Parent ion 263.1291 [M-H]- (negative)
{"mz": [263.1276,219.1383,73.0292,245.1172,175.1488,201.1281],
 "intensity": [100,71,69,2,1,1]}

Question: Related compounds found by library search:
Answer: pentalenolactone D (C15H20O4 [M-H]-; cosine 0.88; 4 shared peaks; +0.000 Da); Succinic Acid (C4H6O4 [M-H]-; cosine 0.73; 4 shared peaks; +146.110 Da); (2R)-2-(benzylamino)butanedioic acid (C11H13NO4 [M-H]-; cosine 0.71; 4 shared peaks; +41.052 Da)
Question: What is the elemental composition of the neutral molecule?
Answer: C15H20O4
Question: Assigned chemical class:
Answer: Lipids and lipid-like molecules > Prenol lipids > Terpene lactones
Question: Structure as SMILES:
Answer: CC1=CC2OC(=O)C(C)C2CCC(C(=O)O)=CCC1
Question: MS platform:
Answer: Orbitrap ID-X
Question: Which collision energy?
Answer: 20% (normalized)
